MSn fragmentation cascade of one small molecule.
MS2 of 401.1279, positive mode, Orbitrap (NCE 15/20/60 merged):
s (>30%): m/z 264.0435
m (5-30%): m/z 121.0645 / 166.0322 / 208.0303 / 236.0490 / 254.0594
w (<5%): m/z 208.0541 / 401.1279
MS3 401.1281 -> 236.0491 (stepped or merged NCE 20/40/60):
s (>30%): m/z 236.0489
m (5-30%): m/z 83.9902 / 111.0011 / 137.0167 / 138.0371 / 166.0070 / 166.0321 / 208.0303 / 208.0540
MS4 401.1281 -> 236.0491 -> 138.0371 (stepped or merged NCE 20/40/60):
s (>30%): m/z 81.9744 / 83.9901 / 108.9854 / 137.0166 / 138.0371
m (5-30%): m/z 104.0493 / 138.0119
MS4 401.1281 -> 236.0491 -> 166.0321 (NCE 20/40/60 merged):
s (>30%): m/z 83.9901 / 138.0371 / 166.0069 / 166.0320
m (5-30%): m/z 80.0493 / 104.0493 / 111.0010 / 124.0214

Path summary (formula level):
C19H21N4O4S+ -(C9H11NO2)-> C10H10N3O2S+
What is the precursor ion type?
[M+H]+
Assigned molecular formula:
C19H20N4O4S
Annotation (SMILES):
COc1cccc(CNC(=O)Cn2ncc3c(c2=O)N(C2CC2)C(=O)CS3)c1
